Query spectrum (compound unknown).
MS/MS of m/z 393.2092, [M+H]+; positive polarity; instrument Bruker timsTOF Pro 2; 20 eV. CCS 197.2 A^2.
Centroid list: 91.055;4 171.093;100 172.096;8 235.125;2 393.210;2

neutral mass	392.2012
precursor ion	C23H26FN4O+
formula	C23H25FN4O
groups	amide, tertiary amine, benzene ring, pyrazole, aryl fluoride
name	2-{[(1-benzyl-1H-pyrazol-4-yl)methyl](methyl)amino}-N-cyclopropyl-2-(4-fluorophenyl)acetamide
smiles	CN(Cc1cnn(Cc2ccccc2)c1)C(C(=O)NC1CC1)c1ccc(F)cc1
